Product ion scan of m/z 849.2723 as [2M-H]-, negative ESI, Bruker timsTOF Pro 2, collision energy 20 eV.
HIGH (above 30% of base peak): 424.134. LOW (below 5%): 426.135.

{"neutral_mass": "425.1409", "formula": "C22H23N3O4S", "precursor_ion": "C44H45N6O8S2-"}
